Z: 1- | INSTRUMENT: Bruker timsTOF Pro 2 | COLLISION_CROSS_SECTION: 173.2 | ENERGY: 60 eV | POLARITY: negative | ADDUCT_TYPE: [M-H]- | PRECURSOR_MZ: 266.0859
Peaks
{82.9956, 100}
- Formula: C13H17NO3S
- Determine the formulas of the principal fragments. 82.9956 C4H3S-
- What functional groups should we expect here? carboxylic acid; amide; piperidine; thiophene
- In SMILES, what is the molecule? O=C(O)CCC1CCCCN1C(=O)c1cccs1
